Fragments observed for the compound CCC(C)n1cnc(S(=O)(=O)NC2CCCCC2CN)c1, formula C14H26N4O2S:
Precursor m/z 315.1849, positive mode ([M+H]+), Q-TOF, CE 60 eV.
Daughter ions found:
87.002:4[C2H3N2S+] 93.070:4[C7H9+] 95.086:23[C7H11+] 96.082:2[C6H10N+] 130.992:100[C3H3N2O2S+] 148.019:5 149.002:6 187.054:4[C7H11N2O2S+]
